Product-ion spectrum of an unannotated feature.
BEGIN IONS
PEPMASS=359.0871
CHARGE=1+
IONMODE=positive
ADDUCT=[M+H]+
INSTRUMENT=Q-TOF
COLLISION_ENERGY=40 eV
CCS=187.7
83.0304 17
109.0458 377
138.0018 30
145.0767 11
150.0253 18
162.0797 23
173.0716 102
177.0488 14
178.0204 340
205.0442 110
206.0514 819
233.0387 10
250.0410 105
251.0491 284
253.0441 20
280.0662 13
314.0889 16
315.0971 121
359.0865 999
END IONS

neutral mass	358.0787
precursor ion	C18H16FN2O3S+
fragments	315.0971 C17H16FN2OS+, 251.0491 C11H11N2O3S+, 250.0410 C11H10N2O3S+, 206.0514 C10H10N2OS+, 109.0458 C7H6F+
neutral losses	CO2 (carbon dioxide) to 315.0971
formula	C18H15FN2O3S
smiles	O=C(OCc1ccccc1F)c1sc2nc3n(c(=O)c2c1C)CCC3
